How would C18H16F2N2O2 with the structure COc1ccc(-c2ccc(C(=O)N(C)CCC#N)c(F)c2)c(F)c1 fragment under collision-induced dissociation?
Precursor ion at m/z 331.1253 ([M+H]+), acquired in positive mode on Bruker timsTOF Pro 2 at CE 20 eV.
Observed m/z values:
111.056 : 3
247.057 : 100 = C14H9F2O2+
260.089 : 32 = C15H12F2NO+
278.099 : 37 = C15H14F2NO2+
331.126 : 100 = C18H17F2N2O2+
Collision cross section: 180.1
